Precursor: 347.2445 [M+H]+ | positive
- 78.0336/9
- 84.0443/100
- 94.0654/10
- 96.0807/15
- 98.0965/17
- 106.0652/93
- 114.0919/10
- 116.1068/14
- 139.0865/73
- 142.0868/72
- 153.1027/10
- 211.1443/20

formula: C19H30N4O2
fragments: 139.0865 C7H11N2O+, 106.0652 C7H8N+, 84.0443 C4H6NO+
smiles: O1C(C)CN(C(=O)NC2CCN(CCc3ccncc3)CC2)CC1C
instrument: Bruker timsTOF Pro 2
collision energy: 60 eV
ccs: 184.3
